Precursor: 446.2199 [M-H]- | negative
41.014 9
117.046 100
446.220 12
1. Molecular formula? C25H29N5O3
2. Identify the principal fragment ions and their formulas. 117.046 C7H5N2-
3. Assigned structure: O=C(Nc1cccc(C(=O)N2CCCC(CN3CCOCC3)C2)c1)c1ccc2nc[nH]c2c1
4. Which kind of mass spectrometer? Orbitrap ID-X, MSn scans merged into one pseudo-MS2
5. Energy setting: NCE 20/40/60 merged
